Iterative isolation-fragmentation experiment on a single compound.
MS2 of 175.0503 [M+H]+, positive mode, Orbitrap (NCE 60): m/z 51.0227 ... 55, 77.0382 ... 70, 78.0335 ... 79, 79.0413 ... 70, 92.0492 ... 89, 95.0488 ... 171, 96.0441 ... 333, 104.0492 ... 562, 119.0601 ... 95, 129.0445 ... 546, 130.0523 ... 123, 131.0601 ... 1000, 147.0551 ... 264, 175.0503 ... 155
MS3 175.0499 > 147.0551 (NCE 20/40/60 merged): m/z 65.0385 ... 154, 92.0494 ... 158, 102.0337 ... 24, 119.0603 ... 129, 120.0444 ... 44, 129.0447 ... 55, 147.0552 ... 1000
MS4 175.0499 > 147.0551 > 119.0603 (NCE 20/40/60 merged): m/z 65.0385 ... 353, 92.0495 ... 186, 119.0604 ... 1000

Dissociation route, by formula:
C9H7N2O2+ -(CO)-> C8H7N2O+ -(CO)-> C7H7N2+
FORMULA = C9H6N2O2
SMILES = O=C(O)c1cnc2cnccc2c1
NAME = 1,7-NAPHTHYRIDINE-3-CARBOXYLIC ACID
